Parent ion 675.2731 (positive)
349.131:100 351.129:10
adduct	[2M+Na]+
formula	C14H22N4O3S
instrument	Bruker timsTOF Pro 2
collision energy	20/40/60 eV combined
ccs	243.3
